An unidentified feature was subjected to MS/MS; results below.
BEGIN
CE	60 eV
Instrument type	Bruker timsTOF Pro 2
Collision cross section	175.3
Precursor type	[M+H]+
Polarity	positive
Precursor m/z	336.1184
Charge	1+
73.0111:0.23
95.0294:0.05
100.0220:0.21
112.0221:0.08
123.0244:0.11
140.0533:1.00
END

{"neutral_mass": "335.1104", "precursor_ion": "C16H19FN3O2S+", "fragments": "140.0533 C7H10NS+; 123.0244 C7H4FO+; 100.0220 C4H6NS+", "formula": "C16H18FN3O2S", "rdbe": "9", "groups": "amide; benzene ring; thiazole; aryl fluoride", "smiles": "Cc1cnc(C(C)(C)NC(=O)CNC(=O)c2cccc(F)c2)s1"}
